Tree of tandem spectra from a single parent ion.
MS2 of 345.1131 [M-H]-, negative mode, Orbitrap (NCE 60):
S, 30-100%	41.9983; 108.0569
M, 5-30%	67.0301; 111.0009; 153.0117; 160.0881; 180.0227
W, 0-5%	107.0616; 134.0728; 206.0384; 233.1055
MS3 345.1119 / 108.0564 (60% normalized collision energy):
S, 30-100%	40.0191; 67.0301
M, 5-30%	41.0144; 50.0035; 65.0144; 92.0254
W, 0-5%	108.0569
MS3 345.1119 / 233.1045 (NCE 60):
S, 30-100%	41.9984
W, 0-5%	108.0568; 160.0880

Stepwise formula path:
C17H18ClN4O2-, minus C12H12ClNO2 gives C5H6N3-
C17H18ClN4O2-, minus C6H5Cl gives C11H13N4O2-
{"formula": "C17H19ClN4O2", "smiles": "Cc1nccc(NC2COCCC2NC(=O)c2ccc(Cl)cc2)n1"}
